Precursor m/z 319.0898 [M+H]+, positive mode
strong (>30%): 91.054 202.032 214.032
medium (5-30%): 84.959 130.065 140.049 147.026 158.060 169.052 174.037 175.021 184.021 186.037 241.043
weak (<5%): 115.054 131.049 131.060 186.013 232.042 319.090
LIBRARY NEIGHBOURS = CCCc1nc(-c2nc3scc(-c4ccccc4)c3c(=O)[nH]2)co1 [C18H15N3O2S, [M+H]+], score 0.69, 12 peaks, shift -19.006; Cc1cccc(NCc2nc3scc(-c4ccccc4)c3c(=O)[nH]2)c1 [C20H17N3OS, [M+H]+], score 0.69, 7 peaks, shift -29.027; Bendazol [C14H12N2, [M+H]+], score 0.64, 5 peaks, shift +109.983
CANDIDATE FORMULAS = C19H14N2OS (-0.5 ppm), C8H14ClF3N6O2 (+2.0 ppm), C9H20FN2O5PS (+3.4 ppm), C13H16ClF5O (+4.8 ppm); 37 CHNOPSFCl formulas within 5 ppm
FORMULA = C19H14N2OS
NEUTRAL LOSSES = C6H6 (benzene) to 241.043
SMILES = O=c1[nH]c(Cc2ccccc2)nc2scc(-c3ccccc3)c12
NAME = 2-benzyl-5-phenylthieno[2,3-d]pyrimidin-4(3H)-one
INSTRUMENT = Orbitrap ID-X
COLLISION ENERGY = 60% (normalized)
